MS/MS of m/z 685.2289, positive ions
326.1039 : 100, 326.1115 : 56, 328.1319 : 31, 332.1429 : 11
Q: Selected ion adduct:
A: [2M+Na]+
Q: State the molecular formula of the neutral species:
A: C13H21N3O5S
Q: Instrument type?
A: Bruker timsTOF Pro 2
Q: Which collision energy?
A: stepped 20/40/60 eV
Q: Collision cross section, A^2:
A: 233.0
